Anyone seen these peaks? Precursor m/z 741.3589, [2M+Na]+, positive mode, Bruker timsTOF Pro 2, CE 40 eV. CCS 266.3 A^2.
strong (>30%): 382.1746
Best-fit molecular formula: C19H25N3O4
Which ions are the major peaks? 382.1746 C19H25N3NaO4+
